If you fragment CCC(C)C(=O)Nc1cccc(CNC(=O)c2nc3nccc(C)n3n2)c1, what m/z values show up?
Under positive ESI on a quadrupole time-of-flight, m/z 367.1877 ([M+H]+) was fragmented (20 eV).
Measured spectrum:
m/z,abundance,Ion
106.066,87,C7H8N+
190.123,929,C12H16NO+
283.130,999,C14H15N6O+
349.177,93,C19H21N6O+
367.188,585,C19H23N6O2+
